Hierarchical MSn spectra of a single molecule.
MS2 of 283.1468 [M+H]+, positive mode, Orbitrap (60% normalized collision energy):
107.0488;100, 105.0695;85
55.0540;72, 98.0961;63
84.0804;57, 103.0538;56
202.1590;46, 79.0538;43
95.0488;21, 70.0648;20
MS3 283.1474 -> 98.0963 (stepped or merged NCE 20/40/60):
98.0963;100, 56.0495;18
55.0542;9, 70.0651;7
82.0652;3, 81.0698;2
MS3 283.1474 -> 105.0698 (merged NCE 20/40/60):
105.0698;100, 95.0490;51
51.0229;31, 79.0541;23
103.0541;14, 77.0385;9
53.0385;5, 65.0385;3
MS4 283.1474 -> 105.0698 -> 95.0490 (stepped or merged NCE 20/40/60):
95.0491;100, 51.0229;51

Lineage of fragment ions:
C14H23N2O2S+ -(C8H11NO2S)-> C6H12N+
C14H23N2O2S+ -(C6H14N2O2S)-> C8H9+
Question: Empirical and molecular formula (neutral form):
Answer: C14H22N2O2S
Question: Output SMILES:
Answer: CC1CCCCN1S(=O)(=O)c1ccc(CCN)cc1
